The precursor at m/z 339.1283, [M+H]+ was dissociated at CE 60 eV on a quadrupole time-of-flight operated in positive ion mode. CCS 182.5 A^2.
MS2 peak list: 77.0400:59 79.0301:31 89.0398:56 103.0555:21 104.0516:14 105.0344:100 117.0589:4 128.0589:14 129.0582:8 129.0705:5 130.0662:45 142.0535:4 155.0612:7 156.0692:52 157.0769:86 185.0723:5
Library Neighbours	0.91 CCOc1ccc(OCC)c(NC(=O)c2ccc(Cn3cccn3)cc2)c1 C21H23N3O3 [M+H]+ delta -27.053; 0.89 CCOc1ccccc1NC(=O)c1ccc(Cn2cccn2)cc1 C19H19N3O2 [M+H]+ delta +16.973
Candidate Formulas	C15H19FN4O2S (-0.7 ppm), C18H18N4OS (+2.6 ppm), C10H14N10O4 (+3.2 ppm), C15H16F2N4O3 (+5.8 ppm), C22H20ClF (-8.1 ppm); 71 CHNOPSFCl formulas within 10 ppm
Formula	C18H18N4OS
Fragments	157.0769 C10H9N2+, 156.0692 C10H8N2+, 130.0662 C9H8N+, 105.0344 C7H5O+, 103.0555 C8H7+, 89.0398 C7H5+, 79.0301 C4H3N2+, 77.0400 C6H5+
Groups	amide; benzene ring; pyrazole; thiazole
Smiles	c1cc(Cn2cccn2)ccc1C(=O)N(c1nc(C)cs1)C1CC1
